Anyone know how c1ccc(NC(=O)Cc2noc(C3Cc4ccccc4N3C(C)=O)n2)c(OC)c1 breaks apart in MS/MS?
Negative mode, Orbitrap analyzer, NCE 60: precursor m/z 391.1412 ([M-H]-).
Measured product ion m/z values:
41.9983=81.7 [CNO-]  44.9979=87.7  65.9983=77.1 [C3NO-]  116.0507=100.0 [C8H6N-]  186.0674=71.2 [C10H8N3O-]  189.0545=74.8
204.0781=46.9 [C10H10N3O2-]
